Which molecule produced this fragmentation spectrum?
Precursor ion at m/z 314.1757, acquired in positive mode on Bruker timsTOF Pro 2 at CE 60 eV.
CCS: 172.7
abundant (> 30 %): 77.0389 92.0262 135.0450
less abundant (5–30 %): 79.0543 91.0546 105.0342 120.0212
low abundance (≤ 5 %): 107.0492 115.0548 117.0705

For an [M+H]+ ion, the uncharged species has mass 314.1757 - 1.0073 = 313.1684 Da.
Candidate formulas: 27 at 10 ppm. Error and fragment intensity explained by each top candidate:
C12H23N7OS -0.2 ppm, 100%
C16H24FNO4 -1.6 ppm, 99%
C19H23NO3 +2.0 ppm, 100%
C13H24N5O2P +5.3 ppm, 100%
C12H20FN7O2 +6.9 ppm, 100%
Candidate C19H23NO3 preferred (+2.0 ppm, RDBE 9); candidates such as C12H23N7OS achieve the same coverage only with more heteroatom kinds.
Diagnostic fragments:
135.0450 C8H7O2+, loss of C11H17NO; methylenedioxybenzyl or methoxybenzoyl
120.0212 C7H4O2+, loss of C12H20NO
105.0342 C7H5O+, loss of C12H19NO2; benzoyl
92.0262 C6H4O+, loss of C13H20NO2
91.0546 C7H7+, loss of C12H17NO3; benzyl/tropylium
79.0543 C6H7+, loss of C13H17NO3
77.0389 C6H5+, loss of C13H19NO3; phenyl
Product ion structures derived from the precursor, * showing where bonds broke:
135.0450 *C(=O)c1ccccc1OC
120.0212 *Oc1ccccc1C(*)=O
105.0342 *c1ccccc1OC
92.0262 *Oc1ccccc1*
These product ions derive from COc1ccccc1C(=O)NCC(C)(CO)Cc1ccccc1, molecular formula C19H23NO3.
